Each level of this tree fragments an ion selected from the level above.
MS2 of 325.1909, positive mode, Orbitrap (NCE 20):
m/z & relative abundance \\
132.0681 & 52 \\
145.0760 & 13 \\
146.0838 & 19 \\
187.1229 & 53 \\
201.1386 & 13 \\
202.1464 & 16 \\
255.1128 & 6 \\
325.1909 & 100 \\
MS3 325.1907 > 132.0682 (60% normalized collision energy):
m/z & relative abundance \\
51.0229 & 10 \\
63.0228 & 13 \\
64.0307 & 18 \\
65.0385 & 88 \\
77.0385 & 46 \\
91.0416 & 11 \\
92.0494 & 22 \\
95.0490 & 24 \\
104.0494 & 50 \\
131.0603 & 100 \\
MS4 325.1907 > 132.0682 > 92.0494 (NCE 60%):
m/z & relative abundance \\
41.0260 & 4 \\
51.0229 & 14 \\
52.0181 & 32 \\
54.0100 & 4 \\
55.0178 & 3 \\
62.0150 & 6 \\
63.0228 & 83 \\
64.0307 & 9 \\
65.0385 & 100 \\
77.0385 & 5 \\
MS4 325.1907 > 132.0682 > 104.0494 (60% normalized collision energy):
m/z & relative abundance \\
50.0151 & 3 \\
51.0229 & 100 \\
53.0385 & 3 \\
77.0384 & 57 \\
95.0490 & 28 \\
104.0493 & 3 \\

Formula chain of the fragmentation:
C20H25N2O2+ -(C12H17O2)-> C8H8N2+ -(C2H2N)-> C6H6N+
C20H25N2O2+ -(C12H17O2)-> C8H8N2+ -(CH2N)-> C7H6N+
adduct: [M+H]+
formula: C20H24N2O2
smiles: CCC(C)Cn1c(COc2ccc(OC)cc2)nc2ccccc21
